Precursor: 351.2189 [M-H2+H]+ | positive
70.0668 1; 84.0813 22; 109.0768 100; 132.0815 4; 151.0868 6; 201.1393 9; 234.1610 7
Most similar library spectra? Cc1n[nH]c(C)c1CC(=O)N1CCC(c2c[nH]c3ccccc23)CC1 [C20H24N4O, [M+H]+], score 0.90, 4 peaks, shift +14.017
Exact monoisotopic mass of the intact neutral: 352.2263
Candidate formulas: C13H30ClFN8 (+1.9 ppm), C21H28N4O (+2.7 ppm), C17H34ClFN2O2 (-5.7 ppm), C18H38ClO2P (-7.2 ppm); 25 CHNOPSFCl formulas within 10 ppm
Which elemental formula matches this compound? C21H28N4O
Which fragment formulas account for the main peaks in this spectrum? 201.1393 C13H17N2+, 109.0768 C6H9N2+, 84.0813 C5H10N+
Molecular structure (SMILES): Cc1c(CCC(=O)N2CCCC2CN2CCc3ccccc32)cnn1C
Instrument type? Bruker timsTOF Pro 2
Which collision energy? 40 eV
Collision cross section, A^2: 176.2
